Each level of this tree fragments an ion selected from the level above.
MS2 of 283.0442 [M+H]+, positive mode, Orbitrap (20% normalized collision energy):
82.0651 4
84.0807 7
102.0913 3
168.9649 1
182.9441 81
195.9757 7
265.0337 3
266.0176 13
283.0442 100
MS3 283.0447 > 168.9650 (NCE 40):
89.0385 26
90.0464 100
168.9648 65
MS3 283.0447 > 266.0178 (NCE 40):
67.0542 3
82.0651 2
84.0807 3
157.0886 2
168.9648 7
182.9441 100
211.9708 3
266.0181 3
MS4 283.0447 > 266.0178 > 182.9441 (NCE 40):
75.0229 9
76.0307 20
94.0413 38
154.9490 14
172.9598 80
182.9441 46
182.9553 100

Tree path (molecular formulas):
C12H16BrN2O+ -(H3N)-> C12H13BrNO+ -(C5H9N)-> C7H4BrO+
Q: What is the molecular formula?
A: C12H15BrN2O
Q: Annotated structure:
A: NCC1CCN(C(=O)c2ccc(Br)cc2)C1
